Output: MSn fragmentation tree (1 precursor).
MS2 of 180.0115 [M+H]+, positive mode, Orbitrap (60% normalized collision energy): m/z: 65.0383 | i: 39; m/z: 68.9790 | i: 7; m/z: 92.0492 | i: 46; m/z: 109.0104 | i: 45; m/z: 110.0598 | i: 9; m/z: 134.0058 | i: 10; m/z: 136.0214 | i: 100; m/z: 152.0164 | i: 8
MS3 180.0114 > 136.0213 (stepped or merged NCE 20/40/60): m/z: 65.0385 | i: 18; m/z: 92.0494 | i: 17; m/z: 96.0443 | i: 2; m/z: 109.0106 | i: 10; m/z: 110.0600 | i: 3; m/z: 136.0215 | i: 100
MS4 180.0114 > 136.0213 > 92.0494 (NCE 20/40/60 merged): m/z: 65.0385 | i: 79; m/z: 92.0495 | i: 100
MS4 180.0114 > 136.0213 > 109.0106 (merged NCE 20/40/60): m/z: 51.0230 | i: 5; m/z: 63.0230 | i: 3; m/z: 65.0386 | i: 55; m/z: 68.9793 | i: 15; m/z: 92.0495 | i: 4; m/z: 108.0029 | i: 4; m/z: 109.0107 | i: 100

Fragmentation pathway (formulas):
C8H6NO2S+ -(CO2)-> C7H6NS+ -(CS)-> C6H6N+
C8H6NO2S+ -(CO2)-> C7H6NS+ -(CHN)-> C6H5S+
- What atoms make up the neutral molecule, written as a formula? C8H5NO2S
- Candidate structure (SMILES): O=C(O)c1cc2cccnc2s1
